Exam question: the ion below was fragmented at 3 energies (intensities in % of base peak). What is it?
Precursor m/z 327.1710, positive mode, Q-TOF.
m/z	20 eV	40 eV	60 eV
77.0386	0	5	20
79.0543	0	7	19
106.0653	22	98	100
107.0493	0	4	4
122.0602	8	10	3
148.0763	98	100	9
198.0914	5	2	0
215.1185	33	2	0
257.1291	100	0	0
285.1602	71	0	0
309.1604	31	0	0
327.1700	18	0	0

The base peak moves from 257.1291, C15H17N2O2+, at the lowest energy to 106.0653, C7H8N+, at the highest.
1. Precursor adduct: [M+H]+
2. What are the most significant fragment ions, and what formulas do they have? 309.1604 C19H21N2O2+; 285.1602 C17H21N2O2+; 257.1291 C15H17N2O2+; 215.1185 C13H15N2O+; 148.0763 C9H10NO+; 122.0602 C7H8NO+; 106.0653 C7H8N+; 79.0543 C6H7+
3. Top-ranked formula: C19H22N2O3
4. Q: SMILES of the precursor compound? CC(=O)Nc1cccc(COc2cccc(NC(=O)C(C)C)c2)c1
